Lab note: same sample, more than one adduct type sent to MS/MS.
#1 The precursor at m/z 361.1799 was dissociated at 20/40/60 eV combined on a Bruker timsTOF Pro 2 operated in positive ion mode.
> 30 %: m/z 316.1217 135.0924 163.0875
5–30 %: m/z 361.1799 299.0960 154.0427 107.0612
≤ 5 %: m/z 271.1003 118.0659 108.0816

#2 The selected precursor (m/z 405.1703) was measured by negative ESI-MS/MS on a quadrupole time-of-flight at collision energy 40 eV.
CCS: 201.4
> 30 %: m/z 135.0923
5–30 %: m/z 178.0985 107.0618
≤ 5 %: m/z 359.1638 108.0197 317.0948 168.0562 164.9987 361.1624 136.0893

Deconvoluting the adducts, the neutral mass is 360.1726 from 361.1799 as [M+H]+, 360.1721 from 405.1703 as [M+HCOO]-.
FORMULA: C19H25ClN4O
FRAGMENTS: from the [M+HCOO]- precursor, 359.1638 C19H24ClN4O-; 178.0985 C9H12N3O-; 135.0923 C8H11N2-; 107.0618 C6H7N2-
SMILES: CN(C)C(CNC(=O)Cc1n[nH]c2c1CCCC2)c1ccccc1Cl
